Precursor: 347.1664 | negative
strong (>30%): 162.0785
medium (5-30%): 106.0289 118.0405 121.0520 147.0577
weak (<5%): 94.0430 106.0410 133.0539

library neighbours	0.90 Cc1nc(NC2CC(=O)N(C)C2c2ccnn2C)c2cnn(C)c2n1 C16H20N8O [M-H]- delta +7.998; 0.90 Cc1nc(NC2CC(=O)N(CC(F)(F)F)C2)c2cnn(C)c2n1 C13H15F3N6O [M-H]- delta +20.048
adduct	[M-H]-
formula	C16H24N6OS
rdbe	8
smiles	Cc1nc(NCC2(N3CCOCC3)CCSC2)c2cnn(C)c2n1
instrument	Bruker timsTOF Pro 2
collision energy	60 eV
ccs	186.8
